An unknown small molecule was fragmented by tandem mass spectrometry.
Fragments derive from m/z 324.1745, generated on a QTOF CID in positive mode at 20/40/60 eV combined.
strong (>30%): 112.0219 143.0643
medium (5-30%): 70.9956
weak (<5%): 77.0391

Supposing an [M+H]+ ion, M works out to 324.1745 - 1.0073 = 323.1672 Da.
28 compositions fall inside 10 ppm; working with C16H25N3O2S (+1.5 ppm; RDBE 6).
Proposed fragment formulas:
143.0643 C6H11N2S+, loss of C10H15NO2
112.0219 C5H6NS+, loss of C11H20N2O2
In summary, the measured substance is c1sc(C)nc1CN(C)C(=O)NC1CC(OCC)C12CCC2, of composition C16H25N3O2S.
